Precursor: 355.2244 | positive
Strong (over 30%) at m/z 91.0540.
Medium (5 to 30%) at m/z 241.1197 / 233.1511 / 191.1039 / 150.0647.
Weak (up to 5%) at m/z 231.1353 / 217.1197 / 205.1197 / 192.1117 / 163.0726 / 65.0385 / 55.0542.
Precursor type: [M+H]+
Formulas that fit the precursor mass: C19H26N6O (+0.9 ppm), C16H27FN6O2 (-2.3 ppm), C18H36ClFOS (+3.3 ppm), C17H36FO2PS (+3.8 ppm); 19 CHNOPSFCl formulas within 5 ppm
What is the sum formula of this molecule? C19H26N6O
Main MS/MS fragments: 233.1511 C11H17N6+, 191.1039 C8H11N6+, 91.0540 C7H7+
Diagnostic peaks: 91.0540 = benzyl/tropylium
Superclass/class: Organoheterocyclic compounds > Imidazopyrimidines > Purines and purine derivatives
Name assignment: roscovitine
Candidate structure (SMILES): CCC(CO)Nc1nc(NCc2ccccc2)c2ncn(C(C)C)c2n1
Which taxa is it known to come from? Ophioparma ventosa
Which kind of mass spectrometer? Orbitrap ID-X
Collision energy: 60% (normalized)
